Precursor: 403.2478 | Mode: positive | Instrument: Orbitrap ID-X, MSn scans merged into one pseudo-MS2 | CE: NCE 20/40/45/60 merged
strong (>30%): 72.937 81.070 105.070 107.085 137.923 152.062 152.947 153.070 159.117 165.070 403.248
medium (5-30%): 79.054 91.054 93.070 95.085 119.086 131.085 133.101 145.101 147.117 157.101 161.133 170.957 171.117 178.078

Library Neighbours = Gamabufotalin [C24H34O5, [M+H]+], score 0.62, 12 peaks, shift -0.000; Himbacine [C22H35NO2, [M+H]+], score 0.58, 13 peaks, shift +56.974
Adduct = [M+H]+
Neutral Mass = 402.2406
Formula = C24H34O5
Fragments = 165.070 C13H9+, 153.070 C12H9+, 152.062 C12H8+
Rdbe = 8
Class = Steroids and steroid derivatives / Steroid lactones
Groups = alcohol; steroid-type tetracycle
Smiles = C12CCC3(O)CC(O)CCC3(C)C1CCC1(C)C(c3ccc(=O)oc3)CCC21O
Name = Telocinobufagin
Main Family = Bufonidae
